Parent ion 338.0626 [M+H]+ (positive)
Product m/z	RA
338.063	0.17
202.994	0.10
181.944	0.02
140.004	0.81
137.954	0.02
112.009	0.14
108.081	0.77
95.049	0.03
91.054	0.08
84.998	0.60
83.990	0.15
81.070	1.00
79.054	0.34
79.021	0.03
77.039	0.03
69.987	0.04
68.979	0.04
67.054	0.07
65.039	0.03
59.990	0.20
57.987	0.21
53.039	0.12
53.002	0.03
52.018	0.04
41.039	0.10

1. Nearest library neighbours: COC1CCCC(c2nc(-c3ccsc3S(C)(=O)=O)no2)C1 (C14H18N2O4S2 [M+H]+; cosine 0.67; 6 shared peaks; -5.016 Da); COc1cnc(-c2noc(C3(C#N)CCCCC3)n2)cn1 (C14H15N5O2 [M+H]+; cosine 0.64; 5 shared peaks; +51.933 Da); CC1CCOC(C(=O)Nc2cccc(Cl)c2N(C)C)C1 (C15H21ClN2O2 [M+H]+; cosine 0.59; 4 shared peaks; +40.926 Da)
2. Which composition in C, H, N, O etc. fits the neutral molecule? C14H15N3O3S2
3. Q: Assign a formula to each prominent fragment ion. 202.994 C6H7N2O2S2+; 108.081 C7H10N+; 81.070 C6H9+; 79.054 C6H7+; 53.039 C4H5+
4. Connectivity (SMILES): CS(=O)(=O)c1sccc1-c1noc(C2(C#N)CCCCC2)n1
5. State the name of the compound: 1-[3-(2-methanesulfonylthiophen-3-yl)-1,2,4-oxadiazol-5-yl]cyclohexane-1-carbonitrile
6. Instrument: Orbitrap ID-X, MSn scans merged into one pseudo-MS2
7. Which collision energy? merged NCE 20/30/40/60
